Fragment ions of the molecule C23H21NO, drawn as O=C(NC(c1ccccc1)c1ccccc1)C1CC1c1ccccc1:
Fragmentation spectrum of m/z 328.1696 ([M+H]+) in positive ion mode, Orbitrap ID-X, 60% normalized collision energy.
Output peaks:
Dominant (over 30%):
167.0853
Intermediate (5 to 30%):
152.0618 165.0697 166.0776
Minor (up to 5%):
98.0962
